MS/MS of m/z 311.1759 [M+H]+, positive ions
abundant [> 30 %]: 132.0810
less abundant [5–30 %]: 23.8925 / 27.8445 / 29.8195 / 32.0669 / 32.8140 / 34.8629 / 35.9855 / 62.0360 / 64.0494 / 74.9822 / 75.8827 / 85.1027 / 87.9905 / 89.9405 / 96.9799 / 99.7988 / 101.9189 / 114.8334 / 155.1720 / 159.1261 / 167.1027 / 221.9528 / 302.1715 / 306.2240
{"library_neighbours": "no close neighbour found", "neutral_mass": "310.1681", "formula": "C19H22N2O2", "fragments": "132.0810 C9H10N+", "smiles": "COc1ccc(C)cc1CC(=O)NC1Cc2ccccc2C1N", "instrument": "Bruker timsTOF Pro 2", "collision_energy": "stepped 20/40/60 eV", "ccs": "257.2"}
